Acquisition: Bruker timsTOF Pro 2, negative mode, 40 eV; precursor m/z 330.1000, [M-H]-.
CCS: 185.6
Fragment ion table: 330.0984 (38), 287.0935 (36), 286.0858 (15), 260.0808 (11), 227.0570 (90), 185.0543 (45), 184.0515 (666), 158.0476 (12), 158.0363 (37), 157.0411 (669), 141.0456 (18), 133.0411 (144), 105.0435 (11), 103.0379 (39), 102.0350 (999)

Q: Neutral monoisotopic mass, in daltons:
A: 331.1069
Q: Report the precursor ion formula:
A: C18H12N5O2-
Q: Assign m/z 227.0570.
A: C11H7N4O2-
Q: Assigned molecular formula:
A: C18H13N5O2
Q: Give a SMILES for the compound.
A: N#Cc1cccc(C(=O)Nc2ccc(-n3ccc(C(N)=O)n3)cc2)c1
